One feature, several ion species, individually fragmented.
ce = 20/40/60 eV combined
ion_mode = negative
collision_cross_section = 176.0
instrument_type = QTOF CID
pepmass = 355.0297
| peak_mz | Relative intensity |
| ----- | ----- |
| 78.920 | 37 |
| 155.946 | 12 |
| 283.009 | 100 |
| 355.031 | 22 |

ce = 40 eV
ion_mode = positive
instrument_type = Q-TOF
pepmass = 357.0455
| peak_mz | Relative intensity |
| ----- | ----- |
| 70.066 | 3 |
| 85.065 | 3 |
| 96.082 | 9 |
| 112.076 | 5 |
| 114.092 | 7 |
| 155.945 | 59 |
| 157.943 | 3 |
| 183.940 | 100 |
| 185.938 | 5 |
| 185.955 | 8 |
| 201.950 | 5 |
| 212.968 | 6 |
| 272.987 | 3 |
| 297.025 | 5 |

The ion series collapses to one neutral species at 356.0370 from 355.0297 as [M-H]-, 356.0382 from 357.0455 as [M+H]+.
Elemental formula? C14H17BrN2O4
Key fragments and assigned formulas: from the [M+H]+ precursor, 185.955 C6H5BrNO+, 183.940 C6H3BrNO+, 155.945 C5H3BrN+, 114.092 C6H12NO+, 96.082 C6H10N+
SMILES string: O=C(O)CCN(CC1CCCO1)C(=O)c1cncc(Br)c1
